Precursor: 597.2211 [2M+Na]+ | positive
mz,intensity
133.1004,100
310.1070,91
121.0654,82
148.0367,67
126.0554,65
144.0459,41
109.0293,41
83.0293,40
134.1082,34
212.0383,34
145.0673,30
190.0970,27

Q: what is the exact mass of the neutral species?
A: 287.1158
Q: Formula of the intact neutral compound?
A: C16H17NO4
Q: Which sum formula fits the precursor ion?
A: C32H34N2NaO8+
Q: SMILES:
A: Cc1cccc(C(CC(=O)O)NC(=O)c2ccc(C)o2)c1
Q: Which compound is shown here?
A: 3-[(5-methylfuran-2-yl)formamido]-3-(3-methylphenyl)propanoic acid
Q: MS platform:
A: Bruker timsTOF Pro 2
Q: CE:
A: 60 eV
Q: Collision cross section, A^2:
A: 249.7
